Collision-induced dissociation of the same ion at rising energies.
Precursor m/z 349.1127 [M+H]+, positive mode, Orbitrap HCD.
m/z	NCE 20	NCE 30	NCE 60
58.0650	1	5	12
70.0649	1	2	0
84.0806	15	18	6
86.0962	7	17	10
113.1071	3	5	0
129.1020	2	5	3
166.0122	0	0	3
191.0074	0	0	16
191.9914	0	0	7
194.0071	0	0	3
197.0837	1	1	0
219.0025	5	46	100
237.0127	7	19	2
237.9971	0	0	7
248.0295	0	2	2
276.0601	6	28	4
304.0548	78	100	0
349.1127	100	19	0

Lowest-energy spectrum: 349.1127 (C16H18FN4O2S+) on top. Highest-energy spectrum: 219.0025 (C10H4FN2OS+) on top.
{"fragments": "304.0548 C14H11FN3O2S+; 276.0601 C13H11FN3OS+; 219.0025 C10H4FN2OS+; 191.0074 C9H4FN2S+; 86.0962 C5H12N+; 84.0806 C5H10N+; 58.0650 C3H8N+", "formula": "C16H17FN4O2S", "smiles": "CN(C)CCCN(C(=O)c1ccno1)c1nc2ccc(F)cc2s1"}
